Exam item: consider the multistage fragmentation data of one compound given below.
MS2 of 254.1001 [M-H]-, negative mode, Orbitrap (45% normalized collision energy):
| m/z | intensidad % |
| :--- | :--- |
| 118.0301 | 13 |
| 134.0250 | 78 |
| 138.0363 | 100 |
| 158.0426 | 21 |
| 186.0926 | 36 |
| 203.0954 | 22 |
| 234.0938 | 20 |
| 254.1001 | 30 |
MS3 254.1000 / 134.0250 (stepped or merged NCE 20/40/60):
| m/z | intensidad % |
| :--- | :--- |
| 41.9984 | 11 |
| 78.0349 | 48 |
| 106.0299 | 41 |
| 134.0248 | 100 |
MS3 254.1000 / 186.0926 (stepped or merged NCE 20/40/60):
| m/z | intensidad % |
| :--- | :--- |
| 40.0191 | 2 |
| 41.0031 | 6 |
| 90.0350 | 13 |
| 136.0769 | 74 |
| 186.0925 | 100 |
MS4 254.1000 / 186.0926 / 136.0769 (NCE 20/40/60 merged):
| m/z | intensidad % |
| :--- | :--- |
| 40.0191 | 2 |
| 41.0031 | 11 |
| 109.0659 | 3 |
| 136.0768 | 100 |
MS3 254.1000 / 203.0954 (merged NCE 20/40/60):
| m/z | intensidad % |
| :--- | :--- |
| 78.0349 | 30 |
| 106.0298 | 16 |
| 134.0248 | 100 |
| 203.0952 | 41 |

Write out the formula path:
C13H14F2NO2-, minus C6H10F2 gives C7H4NO2-
C13H14F2NO2-, minus CH2F2O gives C12H12NO-, minus C4H2 gives C8H10NO-
C13H14F2NO2-, minus CHF2 gives C12H13NO2-
Q: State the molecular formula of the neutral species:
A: C13H15F2NO2
Q: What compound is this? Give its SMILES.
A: O=C(Nc1ccc(OC(F)F)cc1)C1CCCC1
